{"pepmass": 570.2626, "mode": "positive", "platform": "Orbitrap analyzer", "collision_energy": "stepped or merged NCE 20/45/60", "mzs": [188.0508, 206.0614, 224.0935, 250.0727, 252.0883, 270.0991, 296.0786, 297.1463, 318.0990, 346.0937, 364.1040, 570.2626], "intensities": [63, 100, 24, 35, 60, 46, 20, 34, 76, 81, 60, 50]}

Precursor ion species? [M+H]+. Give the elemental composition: C31H32FN7O3. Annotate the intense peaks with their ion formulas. 318.0990 C17H12N5O2+; 206.0614 C11H9FNO2+; 188.0508 C11H7FNO+. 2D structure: n1cc2cc(C(=O)N(C)C)n(C3CCCC3)c2nc1Nc1ccc(NC(=O)C2(C(=O)Nc3ccc(F)cc3)CC2)cc1. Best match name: CDK9-IN-8.
